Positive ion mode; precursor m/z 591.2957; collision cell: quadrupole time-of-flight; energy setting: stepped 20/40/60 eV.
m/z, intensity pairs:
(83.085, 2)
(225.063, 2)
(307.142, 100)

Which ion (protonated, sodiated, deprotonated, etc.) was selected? [2M+Na]+. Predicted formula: C17H20N2O2. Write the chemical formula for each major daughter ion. 307.142 C17H20N2NaO2+. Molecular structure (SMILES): CC(N(C)C(=O)c1cc(-c2ccccc2)on1)C1(C)CC1.
